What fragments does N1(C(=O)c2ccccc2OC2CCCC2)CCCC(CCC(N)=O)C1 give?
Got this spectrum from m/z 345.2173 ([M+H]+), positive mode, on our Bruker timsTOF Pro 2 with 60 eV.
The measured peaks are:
157.1333 5 C8H17N2O+
140.1075 30 C8H14NO+
128.0622 4 C10H8+
121.0289 100 C7H5O2+
96.0811 72 C6H10N+
95.0853 4 C7H11+
93.0338 23 C6H5O+
65.0387 6 C5H5+
